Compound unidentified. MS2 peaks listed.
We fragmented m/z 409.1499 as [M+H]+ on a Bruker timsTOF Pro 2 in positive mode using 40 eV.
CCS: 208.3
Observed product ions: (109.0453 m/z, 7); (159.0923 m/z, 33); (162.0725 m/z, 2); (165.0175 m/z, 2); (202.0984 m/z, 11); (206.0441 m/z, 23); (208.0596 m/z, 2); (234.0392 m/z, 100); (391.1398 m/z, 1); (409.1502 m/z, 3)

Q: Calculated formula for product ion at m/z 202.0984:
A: C11H12N3O+
Q: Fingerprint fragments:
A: 109.0453 = fluorobenzyl
Q: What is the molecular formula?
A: C22H21FN4OS
Q: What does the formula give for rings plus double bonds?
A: 14
Q: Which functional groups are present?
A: amide; benzene ring; imidazole; thiazole; aryl fluoride
Q: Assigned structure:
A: c1ccc2[nH]c(CCCNC(=O)c3sc(Cc4ccc(F)cc4)nc3C)nc2c1
